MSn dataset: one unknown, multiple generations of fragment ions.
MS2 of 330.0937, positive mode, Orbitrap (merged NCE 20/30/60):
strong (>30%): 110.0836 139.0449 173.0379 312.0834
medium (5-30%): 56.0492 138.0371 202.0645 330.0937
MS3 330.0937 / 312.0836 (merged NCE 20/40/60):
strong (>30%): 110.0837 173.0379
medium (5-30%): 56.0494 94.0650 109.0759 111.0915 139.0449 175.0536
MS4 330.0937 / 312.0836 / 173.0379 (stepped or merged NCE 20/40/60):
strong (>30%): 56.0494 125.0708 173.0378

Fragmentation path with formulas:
C13H20N3O3S2+, minus H2O gives C13H18N3O2S2+, minus C7H9NS gives C6H9N2O2S+
1. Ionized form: [M+H]+
2. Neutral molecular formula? C13H19N3O3S2
3. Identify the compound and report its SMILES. Cc1nn(C)c(C)c1S(=O)(=O)NCC(C)(O)c1cccs1
